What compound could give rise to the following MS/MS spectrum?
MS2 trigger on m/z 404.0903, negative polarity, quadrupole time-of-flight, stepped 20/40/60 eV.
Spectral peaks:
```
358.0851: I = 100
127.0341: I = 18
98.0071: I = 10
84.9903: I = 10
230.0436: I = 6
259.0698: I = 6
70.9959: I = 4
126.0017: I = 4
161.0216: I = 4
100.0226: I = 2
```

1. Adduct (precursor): [M+HCOO]-
2. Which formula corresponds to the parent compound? C15H16F3N3O2S
3. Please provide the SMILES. s1cnc(C)c1CNC(=O)NC(C)c1ccc(OC(F)(F)F)cc1
